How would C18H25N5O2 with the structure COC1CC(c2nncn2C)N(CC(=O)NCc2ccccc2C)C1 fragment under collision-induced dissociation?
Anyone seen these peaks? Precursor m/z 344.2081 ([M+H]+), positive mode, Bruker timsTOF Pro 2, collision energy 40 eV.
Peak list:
{"mzs": [261.1605, 229.1344, 201.1394, 137.0721, 114.0923, 112.0766, 105.0704],
 "intensities": [22, 5, 2, 6, 3, 2, 100],
 "label": ["C15H21N2O2+", "C14H17N2O+", "C13H17N2+", "C7H9N2O+", "C6H12NO+", "C6H10NO+", "C8H9+"]}
Collision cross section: 188.6
